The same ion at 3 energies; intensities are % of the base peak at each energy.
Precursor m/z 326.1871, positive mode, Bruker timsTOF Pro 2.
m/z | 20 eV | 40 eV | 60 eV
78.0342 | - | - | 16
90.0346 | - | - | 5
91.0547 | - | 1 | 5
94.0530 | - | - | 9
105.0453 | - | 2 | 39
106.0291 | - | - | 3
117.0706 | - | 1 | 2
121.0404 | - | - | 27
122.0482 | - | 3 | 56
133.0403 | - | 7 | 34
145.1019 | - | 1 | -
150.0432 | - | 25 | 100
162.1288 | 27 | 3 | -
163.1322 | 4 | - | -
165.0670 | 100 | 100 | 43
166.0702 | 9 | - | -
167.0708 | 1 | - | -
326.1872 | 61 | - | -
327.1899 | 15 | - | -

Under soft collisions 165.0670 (C8H9N2O2+) leads; under hard collisions 150.0432 (C7H6N2O2+) leads.
Q: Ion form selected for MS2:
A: [M+H]+
Q: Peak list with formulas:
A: 165.0670 C8H9N2O2+; 162.1288 C11H16N+; 150.0432 C7H6N2O2+; 133.0403 C7H5N2O+; 122.0482 C6H6N2O+; 121.0404 C6H5N2O+; 105.0453 C6H5N2+; 78.0342 C5H4N+
Q: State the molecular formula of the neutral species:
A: C19H23N3O2
Q: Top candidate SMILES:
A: COc1ccc(NC(=O)N2CCC(Cc3ccccc3)C2)c(C)n1
